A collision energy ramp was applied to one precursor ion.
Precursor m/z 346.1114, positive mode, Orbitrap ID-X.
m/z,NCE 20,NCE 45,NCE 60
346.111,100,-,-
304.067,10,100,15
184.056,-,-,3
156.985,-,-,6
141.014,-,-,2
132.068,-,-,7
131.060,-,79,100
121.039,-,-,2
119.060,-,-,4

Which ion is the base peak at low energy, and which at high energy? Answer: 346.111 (C18H18ClFN3O+) and 131.060 (C8H7N2+), respectively.
Ion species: [M+H]+
What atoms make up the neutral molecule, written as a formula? C18H17ClFN3O
Common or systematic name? 2-CHLORO-6-FLUORO-N-{[1-(PROPAN-2-YL)-1H-1,3-BENZODIAZOL-5-YL]METHYL}BENZAMIDE
Predicted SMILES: CC(C)n1cnc2cc(CNC(=O)c3c(F)cccc3Cl)ccc21
